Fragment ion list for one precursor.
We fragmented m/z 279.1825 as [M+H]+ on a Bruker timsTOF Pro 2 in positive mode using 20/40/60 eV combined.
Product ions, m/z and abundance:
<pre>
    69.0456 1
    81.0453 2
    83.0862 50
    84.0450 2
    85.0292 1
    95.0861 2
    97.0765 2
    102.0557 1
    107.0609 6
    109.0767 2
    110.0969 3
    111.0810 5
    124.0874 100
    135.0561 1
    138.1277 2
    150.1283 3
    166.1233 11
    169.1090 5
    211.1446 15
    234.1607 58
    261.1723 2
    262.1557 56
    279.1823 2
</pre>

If [M+H]+ is correct, the neutral compound is 279.1825 - 1.0073 = 278.1752 Da.
How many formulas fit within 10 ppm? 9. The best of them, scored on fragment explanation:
C11H23FN4O3 -0.7 ppm, 39%
C14H22N4O2 +3.4 ppm, 100%
C9H23ClN8 +6.5 ppm, 40%
C9H20F2N8 -9.6 ppm, 50%
Since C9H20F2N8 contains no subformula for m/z 234.1607, and C14H22N4O2 yields C13H20N3O+, the latter is preferred.
C14H22N4O2 accounts for the largest share of fragment intensity and is selected (+3.4 ppm, RDBE 6).
Peak-by-peak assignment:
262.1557 C14H20N3O2+, loss of ammonia (H3N)
234.1607 C13H20N3O+, loss of formamide (or NH3 + CO) (CH3NO)
211.1446 C11H19N2O2+, loss of C3H4N2
169.1090 C7H13N4O+, loss of C7H10O
166.1233 C10H16NO+, loss of C4H7N3O
124.0874 C6H10N3+, loss of C8H13NO2
111.0810 C7H11O+, loss of C7H12N4O
107.0609 C6H7N2+, loss of C8H16N2O2
83.0862 C6H11+, loss of C8H12N4O2
The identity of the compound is c1ccnn1CC(C)(NC(=O)C1CCCCC1)C(N)=O, formula C14H22N4O2.
